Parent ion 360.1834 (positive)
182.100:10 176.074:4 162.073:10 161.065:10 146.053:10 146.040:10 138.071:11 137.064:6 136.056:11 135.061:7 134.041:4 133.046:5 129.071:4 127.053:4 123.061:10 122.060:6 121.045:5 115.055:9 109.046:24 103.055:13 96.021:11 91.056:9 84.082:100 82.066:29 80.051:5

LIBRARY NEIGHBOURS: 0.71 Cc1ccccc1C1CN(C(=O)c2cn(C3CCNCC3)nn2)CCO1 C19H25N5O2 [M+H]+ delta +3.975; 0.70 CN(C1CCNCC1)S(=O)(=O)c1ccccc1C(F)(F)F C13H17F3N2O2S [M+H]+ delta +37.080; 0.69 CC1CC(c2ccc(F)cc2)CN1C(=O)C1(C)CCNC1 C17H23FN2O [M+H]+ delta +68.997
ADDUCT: [M+H]+
CANDIDATE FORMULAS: C18H22FN5O2 (+1.0 ppm), C15H23F2N5O3 (-2.2 ppm), C11H27FN5O5P (+7.6 ppm); 51 CHNOPSFCl formulas within 10 ppm
FORMULA: C18H22FN5O2
FRAGMENTS: 109.046 C7H6F+, 84.082 C5H10N+, 82.066 C5H8N+
GROUPS: amide; secondary amine; benzene ring; piperidine; morpholine; aryl fluoride
SMILES: O=C(c1cn(C2CCNCC2)nn1)N1CCOC(c2ccccc2F)C1
INSTRUMENT: Bruker timsTOF Pro 2
COLLISION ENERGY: 60 eV
CCS: 185.0
